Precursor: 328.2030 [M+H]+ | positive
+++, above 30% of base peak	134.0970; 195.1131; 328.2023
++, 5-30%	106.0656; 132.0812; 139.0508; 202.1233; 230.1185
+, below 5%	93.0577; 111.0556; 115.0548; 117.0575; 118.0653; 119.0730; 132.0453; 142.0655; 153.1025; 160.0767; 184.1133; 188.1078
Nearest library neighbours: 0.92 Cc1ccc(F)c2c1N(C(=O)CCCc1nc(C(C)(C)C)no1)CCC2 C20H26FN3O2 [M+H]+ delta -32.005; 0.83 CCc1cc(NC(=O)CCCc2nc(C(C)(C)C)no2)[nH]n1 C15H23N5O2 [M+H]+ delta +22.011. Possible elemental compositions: C17H30NO3P (-1.9 ppm), C11H27ClFN7O (+2.3 ppm), C19H25N3O2 (+3.2 ppm), C11H30ClN7S (-4.5 ppm), C16H29ClF3N (+5.1 ppm); 27 CHNOPSFCl formulas within 10 ppm. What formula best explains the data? C19H25N3O2. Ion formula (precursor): C19H26N3O2+. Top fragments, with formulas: 202.1233 C13H16NO+; 195.1131 C10H15N2O2+; 134.0970 C9H12N+. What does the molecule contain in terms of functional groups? amide, benzene ring. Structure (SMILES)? CC1Cc2ccccc2N1C(=O)CCCc1nc(C(C)(C)C)no1. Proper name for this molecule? 4-(3-tert-butyl-1,2,4-oxadiazol-5-yl)-1-(2-methyl-2,3-dihydro-1H-indol-1-yl)butan-1-one. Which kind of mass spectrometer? Bruker timsTOF Pro 2. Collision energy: stepped 20/40/60 eV. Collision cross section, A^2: 180.1.
